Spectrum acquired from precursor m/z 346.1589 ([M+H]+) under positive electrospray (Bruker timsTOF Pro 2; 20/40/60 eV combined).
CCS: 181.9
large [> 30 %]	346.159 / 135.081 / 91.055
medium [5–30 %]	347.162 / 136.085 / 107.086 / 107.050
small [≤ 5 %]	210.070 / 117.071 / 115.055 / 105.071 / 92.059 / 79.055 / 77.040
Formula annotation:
C18H23N3O2S
Substructures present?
amide; tertiary amine; benzene ring; piperazine; thiazole
Any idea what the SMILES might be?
CCOc1ccccc1CN1CCN(C(=O)c2cscn2)C(C)C1
What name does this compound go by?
4-[(2-ethoxyphenyl)methyl]-2-methyl-1-(1,3-thiazole-4-carbonyl)piperazine
